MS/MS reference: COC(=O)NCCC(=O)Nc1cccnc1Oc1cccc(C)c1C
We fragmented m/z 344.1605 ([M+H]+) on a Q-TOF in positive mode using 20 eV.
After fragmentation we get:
above 30% of base peak:
215.118 [C13H15N2O+]
5-30%:
88.040 [C3H6NO2+]	130.050 [C5H8NO3+]	344.161 [C18H22N3O4+]
below 5%:
312.136 [C17H18N3O3+]
CCS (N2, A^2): 181.9
